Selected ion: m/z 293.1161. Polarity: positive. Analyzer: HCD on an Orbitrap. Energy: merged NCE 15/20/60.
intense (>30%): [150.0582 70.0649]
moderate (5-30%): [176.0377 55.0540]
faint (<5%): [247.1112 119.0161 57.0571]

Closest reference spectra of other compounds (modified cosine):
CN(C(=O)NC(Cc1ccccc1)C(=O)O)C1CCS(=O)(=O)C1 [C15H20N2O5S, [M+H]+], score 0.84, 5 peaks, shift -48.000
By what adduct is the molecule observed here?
[M+H]+
Which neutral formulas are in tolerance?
C11H20N2O5S (-1.6 ppm), C7H16F4N6S (-1.7 ppm), C9H17ClF4N4 (+3.5 ppm); 21 CHNOPSFCl formulas within 5 ppm
Neutral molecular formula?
C11H20N2O5S
Main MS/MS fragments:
150.0582 C5H12NO2S+, 70.0649 C4H8N+, 55.0540 C4H7+
Key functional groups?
carboxylic acid; sulfone; urea
Which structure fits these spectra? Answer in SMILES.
O=C(NC(C(=O)O)C(C)C)N(C)C1CCS(=O)(=O)C1
